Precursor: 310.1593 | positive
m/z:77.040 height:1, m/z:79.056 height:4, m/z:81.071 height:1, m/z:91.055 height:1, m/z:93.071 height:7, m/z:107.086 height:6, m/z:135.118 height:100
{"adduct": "[M+H]+", "neutral_mass": "309.1511", "candidate_formulas": "C15H20F5N (+1.4 ppm), C12H21F6NO (-2.3 ppm), C15H23N3O2S (+3.0 ppm); 25 CHNOPSFCl formulas within 10 ppm", "formula": "C15H23N3O2S", "fragments": "135.118 C10H15+; 107.086 C8H11+; 93.071 C7H9+; 79.056 C6H7+", "smiles": "Cc1nc(S(=O)(=O)NC23CC4CC(CC(C4)C2)C3)cn1C", "instrument": "Bruker timsTOF Pro 2", "collision_energy": "40 eV", "ccs": "177.8"}
